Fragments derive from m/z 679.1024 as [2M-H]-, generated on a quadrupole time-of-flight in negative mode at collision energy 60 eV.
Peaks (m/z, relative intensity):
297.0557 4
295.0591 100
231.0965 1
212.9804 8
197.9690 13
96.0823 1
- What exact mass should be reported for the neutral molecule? 340.0551
- Calculated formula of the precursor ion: C28H31N4O8S4-
- Product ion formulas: 212.9804 C7H5N2O2S2-; 197.9690 C7H4NO2S2-
- Which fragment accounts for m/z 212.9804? C7H5N2O2S2-
- Formula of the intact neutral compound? C14H16N2O4S2
- What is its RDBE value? 8
- Which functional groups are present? carboxylic acid, sulfonamide, pyridine, pyrrolidine, thiophene
- SMILES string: CCC1C(C(=O)O)CCN1S(=O)(=O)c1cnc2ccsc2c1
